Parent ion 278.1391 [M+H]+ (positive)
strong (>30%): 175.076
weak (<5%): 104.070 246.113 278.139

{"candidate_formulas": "C15H19NO4 (+1.5 ppm), C13H24FNS2 (-5.8 ppm), C8H16FN7O3 (+7.1 ppm); 15 CHNOPSFCl formulas within 10 ppm", "formula": "C15H19NO4", "smiles": "c1c2c(cc(O)c1C(=O)NCCC(=O)OC)CCCC2", "instrument": "Bruker timsTOF Pro 2", "collision_energy": "20 eV", "ccs": "164.5"}
